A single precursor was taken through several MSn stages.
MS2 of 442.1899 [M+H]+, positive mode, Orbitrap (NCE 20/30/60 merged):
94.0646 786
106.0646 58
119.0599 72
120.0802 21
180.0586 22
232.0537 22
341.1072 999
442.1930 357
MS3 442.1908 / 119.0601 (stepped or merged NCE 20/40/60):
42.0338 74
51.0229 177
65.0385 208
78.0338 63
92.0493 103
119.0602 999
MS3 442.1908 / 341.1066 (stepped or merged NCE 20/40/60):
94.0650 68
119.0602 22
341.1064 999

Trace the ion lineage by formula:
C22H28N5O3S+, minus C5H11NO gives C17H17N4O2S+
Which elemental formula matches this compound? C22H27N5O3S
What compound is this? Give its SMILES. COc1ccc(-n2c(Cc3cccn3C)nnc2SCC(=O)NCC2CCCO2)cc1
